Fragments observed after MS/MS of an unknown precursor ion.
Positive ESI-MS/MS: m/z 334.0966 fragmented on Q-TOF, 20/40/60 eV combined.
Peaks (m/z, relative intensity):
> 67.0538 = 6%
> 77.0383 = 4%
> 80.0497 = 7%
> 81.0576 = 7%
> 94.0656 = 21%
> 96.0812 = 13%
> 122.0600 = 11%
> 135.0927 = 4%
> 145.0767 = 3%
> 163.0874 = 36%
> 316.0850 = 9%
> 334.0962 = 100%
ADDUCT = [M+H]+
FORMULA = C16H16ClN3O3
SMILES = Cc1ncc(C(=O)Nc2ccc(Cl)c(C(=O)O)c2)c(C(C)C)n1
